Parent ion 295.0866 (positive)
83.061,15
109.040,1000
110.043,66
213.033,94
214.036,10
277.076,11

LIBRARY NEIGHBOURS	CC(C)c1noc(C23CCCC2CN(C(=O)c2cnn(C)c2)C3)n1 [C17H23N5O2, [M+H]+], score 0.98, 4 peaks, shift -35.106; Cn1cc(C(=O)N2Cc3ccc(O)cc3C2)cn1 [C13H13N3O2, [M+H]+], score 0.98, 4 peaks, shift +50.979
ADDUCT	[M+H]+
CANDIDATE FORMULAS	C7H17F2N2O6P (+0.3 ppm), C12H14N4O3S (+2.3 ppm), C7H9F3N8O2 (-2.5 ppm), C10H19N2O4PS (-3.4 ppm), C15H16FO3P (-9.5 ppm); 47 CHNOPSFCl formulas within 10 ppm
FORMULA	C12H14N4O3S
FRAGMENTS	213.033 C8H9N2O3S+, 109.040 C5H5N2O+
SMILES	CCc1nc(NC(=O)c2ccnn2C)sc1C(=O)OC
INSTRUMENT	Bruker timsTOF Pro 2
COLLISION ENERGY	40 eV
CCS	167.6
